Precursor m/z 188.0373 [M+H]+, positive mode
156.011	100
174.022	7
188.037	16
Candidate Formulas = C7H9NO3S (-1.6 ppm), C5H3F2N5O (-2.9 ppm), C8H2FN5 (+3.2 ppm); 5 CHNOPSFCl formulas within 5 ppm
Formula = C7H9NO3S
Smiles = COCc1nc(C)c(C(=O)O)s1
Instrument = Orbitrap ID-X
Collision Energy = 15% (normalized)
